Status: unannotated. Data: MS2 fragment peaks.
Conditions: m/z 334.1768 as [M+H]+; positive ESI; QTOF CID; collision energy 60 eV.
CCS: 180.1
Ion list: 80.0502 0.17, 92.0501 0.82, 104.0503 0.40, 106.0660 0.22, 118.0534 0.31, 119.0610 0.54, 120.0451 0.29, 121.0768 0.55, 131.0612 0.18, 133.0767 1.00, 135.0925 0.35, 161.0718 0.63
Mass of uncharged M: 333.1689. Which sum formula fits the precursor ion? C17H24N3O4+. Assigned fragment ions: 161.0718 C9H9N2O+; 133.0767 C8H9N2+; 92.0501 C6H6N+. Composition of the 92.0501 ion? C6H6N+. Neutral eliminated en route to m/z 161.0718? C8H15NO3. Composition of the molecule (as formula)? C17H23N3O4. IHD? 8. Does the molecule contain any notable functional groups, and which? amide, lactam, pyridine, morpholine. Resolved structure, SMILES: CC1COCCCN1C(=O)C1OCC(=O)N(C)C1c1cccnc1.
